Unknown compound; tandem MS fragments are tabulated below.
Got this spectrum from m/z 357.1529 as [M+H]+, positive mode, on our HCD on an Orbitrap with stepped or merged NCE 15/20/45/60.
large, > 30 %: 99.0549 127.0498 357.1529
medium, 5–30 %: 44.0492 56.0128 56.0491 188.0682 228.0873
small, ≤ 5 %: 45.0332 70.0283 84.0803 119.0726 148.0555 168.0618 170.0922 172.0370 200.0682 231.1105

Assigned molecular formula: C16H19F3N4O2. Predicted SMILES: O=C1CNC(=O)N1CCN1CCN(c2cccc(C(F)(F)F)c2)CC1.
